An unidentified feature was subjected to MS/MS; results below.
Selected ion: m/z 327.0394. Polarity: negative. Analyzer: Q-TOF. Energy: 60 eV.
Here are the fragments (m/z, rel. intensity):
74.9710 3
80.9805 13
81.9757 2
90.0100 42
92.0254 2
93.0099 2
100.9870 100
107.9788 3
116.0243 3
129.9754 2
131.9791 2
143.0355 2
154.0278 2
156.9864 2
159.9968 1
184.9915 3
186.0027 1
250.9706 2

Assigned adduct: [M-H]-. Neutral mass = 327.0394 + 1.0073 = 328.0467 Da.
Mass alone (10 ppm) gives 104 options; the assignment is C12H13FN4O2S2, error +0.9 ppm, RDBE 8.
Explaining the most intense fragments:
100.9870 C4H2FS-, loss of C8H10N4O2S
90.0100 C4N3-, loss of C8H12FNO2S2
80.9805 C4HS-, loss of C8H11FN4O2S
The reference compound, CC(C)(C)n1cc(C#N)c(NS(=O)(=O)c2sccc2F)n1, has the formula C12H13FN4O2S2.
